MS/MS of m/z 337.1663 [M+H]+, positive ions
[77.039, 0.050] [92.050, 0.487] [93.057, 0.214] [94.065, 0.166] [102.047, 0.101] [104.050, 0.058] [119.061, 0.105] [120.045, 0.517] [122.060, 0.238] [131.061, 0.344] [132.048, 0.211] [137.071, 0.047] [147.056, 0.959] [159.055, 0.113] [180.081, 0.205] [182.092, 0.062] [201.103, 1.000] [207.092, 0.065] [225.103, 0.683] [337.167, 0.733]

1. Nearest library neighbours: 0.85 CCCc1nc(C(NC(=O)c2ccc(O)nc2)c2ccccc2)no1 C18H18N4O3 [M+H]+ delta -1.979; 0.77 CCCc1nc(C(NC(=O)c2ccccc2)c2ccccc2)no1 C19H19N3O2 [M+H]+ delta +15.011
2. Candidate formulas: C19H20N4O2 (+1.2 ppm), C9H18F2N10O2 (+2.4 ppm), C13H25ClN4O4 (+7.7 ppm); 45 CHNOPSFCl formulas within 10 ppm
3. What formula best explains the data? C19H20N4O2
4. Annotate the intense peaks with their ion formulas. 225.103 C14H13N2O+, 201.103 C12H13N2O+, 147.056 C8H7N2O+, 120.045 C7H6NO+, 92.050 C6H6N+
5. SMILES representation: c1cc(C(=O)NC(c2ccccc2)c2noc(CCC)n2)cnc1C
6. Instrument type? Bruker timsTOF Pro 2
7. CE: 20/40/60 eV combined
8. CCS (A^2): 195.0
